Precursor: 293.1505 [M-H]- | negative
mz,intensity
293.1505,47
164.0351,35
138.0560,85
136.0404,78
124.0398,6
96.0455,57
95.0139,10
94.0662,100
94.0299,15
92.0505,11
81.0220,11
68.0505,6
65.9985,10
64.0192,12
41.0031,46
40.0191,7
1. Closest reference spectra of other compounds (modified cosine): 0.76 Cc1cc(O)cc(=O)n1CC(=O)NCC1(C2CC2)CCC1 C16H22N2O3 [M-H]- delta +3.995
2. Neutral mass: 294.1580
3. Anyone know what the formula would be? C15H22N2O4
4. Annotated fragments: 138.0560 C7H8NO2-; 136.0404 C7H6NO2-; 94.0662 C6H8N-
5. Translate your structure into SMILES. CCC1(NC(=O)Cn2c(C)cc(O)cc2=O)CCOCC1
6. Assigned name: N-(4-ethyloxan-4-yl)-2-(4-hydroxy-6-methyl-2-oxo-1,2-dihydropyridin-1-yl)acetamide
7. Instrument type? Orbitrap ID-X, MSn scans merged into one pseudo-MS2
8. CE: merged NCE 20/40/45/60
